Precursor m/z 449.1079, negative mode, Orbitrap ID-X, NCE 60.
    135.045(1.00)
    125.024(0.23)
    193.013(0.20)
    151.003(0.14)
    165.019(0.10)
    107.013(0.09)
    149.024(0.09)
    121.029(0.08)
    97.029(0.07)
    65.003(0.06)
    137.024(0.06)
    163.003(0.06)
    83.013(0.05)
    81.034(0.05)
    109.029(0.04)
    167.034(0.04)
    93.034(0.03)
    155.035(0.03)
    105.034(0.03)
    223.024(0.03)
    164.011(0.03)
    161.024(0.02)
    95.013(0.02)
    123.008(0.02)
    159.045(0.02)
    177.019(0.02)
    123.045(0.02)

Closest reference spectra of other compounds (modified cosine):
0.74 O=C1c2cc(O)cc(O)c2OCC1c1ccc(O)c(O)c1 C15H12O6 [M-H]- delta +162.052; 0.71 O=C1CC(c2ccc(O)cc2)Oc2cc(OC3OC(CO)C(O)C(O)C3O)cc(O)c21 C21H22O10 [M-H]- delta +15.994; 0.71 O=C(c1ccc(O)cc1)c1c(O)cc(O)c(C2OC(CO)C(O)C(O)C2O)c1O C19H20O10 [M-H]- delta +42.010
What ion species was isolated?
[M-H]-
Which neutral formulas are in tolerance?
C17H26F4O5S2 (-1.3 ppm), C24H20FN2O4P (+1.6 ppm), C21H22O11 (-2.3 ppm); 166 CHNOPSFCl formulas within 5 ppm
Deduce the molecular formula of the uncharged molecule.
C21H22O11
What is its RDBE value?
11
How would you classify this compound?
Phenylpropanoids and polyketides > Flavonoids > Flavonoid glycosides
NP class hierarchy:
Shikimates and Phenylpropanoids / Flavonoids / Flavanones
Annotated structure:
O=C1CC(c2ccc(O)c(O)c2)Oc2cc(O)c(C3OC(CO)C(O)C(O)C3O)c(O)c21
Common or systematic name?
2-(3,4-dihydroxyphenyl)-5,7-dihydroxy-6-[3,4,5-trihydroxy-6-(hydroxymethyl)oxan-2-yl]-2,3-dihydrochromen-4-one
